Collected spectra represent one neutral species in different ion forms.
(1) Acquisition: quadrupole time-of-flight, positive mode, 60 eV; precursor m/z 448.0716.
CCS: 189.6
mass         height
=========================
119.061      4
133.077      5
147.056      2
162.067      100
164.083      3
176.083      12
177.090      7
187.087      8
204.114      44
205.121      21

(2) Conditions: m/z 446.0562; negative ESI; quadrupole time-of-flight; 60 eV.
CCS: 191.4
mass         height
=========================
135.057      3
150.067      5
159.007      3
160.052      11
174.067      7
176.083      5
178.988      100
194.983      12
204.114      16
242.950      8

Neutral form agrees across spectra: 447.0643 from 448.0716 as [M+H]+; 447.0635 from 446.0562 as [M-H]-.
formula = C18H17ClF3N3O3S
fragments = from the [M-H]- precursor, 242.950 C7H3ClF3O2S-, 204.114 C11H14N3O-, 178.988 C7H3ClF3-, 174.067 C9H8N3O-, 160.052 C8H6N3O-
smiles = NC(=O)c1ccc(N2CCCC2)c(NS(=O)(=O)c2ccc(Cl)c(C(F)(F)F)c2)c1
